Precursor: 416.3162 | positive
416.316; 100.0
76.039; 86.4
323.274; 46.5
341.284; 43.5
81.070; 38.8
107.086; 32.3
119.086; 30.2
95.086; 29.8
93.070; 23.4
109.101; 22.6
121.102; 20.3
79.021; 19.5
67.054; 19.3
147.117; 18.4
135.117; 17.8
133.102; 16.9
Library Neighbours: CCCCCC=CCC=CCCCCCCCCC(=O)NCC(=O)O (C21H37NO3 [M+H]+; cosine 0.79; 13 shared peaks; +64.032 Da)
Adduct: [M+H-H2O]+
Neutral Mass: 433.3192
Candidate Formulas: C26H43NO4 (+0.6 ppm), C19H43N7O2S (-0.9 ppm), C24H45F2NOS (+1.1 ppm), C27H44FNS (+3.8 ppm), C24H48FNS2 (-4.0 ppm); 11 CHNOPSFCl formulas within 5 ppm
Formula: C26H43NO4
Neutral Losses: C2H5NO2 (glycine) to 341.284
Groups: carboxylic acid; amide; alcohol; steroid-type tetracycle
Smiles: CC(CCC(=O)NCC(=O)O)C1CCC2C3CCC4CC(O)CCC4(C)C3CCC12C
Name: Glycolithocholic acid
Main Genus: Homo
Instrument: Orbitrap ID-X
Collision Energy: stepped or merged NCE 20/30/60
